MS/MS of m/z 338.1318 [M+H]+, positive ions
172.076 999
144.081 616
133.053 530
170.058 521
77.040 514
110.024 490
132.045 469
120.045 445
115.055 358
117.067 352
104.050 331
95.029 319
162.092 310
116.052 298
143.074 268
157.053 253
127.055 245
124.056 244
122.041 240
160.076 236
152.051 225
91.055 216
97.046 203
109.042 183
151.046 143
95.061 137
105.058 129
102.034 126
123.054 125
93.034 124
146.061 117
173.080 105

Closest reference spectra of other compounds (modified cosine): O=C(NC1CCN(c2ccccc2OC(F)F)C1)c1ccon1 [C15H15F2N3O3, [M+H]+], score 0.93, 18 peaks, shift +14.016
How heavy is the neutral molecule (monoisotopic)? 337.1238
Formulas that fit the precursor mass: C9H17F2N9OS (+0.1 ppm), C11H15N9O4 (-0.5 ppm), C8H19ClF3N7O2 (+1.3 ppm), C16H17F2N3O3 (+2.2 ppm), C19H16FN3O2 (+5.5 ppm); 59 CHNOPSFCl formulas within 10 ppm
Q: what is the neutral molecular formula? C16H17F2N3O3
Structure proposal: Cc1cc(C(=O)NC2CCN(c3ccccc3OC(F)F)C2)no1
Instrument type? Bruker timsTOF Pro 2
Energy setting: 60 eV
Collision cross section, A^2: 172.4
